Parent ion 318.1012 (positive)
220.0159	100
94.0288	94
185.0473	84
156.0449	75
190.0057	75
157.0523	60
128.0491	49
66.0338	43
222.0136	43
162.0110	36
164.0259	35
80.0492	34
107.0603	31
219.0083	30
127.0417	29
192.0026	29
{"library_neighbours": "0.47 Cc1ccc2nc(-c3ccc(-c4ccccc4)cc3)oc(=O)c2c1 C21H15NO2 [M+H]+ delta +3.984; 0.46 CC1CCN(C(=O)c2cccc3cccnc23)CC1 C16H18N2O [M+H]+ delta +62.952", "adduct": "[M+H]+", "formula": "C16H16ClN3O2", "smiles": "Cc1ncc(C(=O)N2CC(C)Oc3c(Cl)cccc32)c(C)n1", "instrument": "Bruker timsTOF Pro 2", "collision_energy": "60 eV", "ccs": "173.6"}
